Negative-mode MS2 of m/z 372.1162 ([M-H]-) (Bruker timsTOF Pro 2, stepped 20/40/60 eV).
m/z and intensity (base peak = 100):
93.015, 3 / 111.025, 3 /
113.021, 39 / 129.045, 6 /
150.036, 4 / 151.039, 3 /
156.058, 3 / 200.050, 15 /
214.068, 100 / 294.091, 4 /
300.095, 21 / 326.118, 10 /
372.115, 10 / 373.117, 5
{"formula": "C19H17F2N3O3", "smiles": "O=C(O)CCN(Cc1cccc(F)c1F)C(=O)Cc1c[nH]c2ncccc12", "name": "3-{N-[(2,3-difluorophenyl)methyl]-2-{1H-pyrrolo[2,3-b]pyridin-3-yl}acetamido}propanoic acid"}
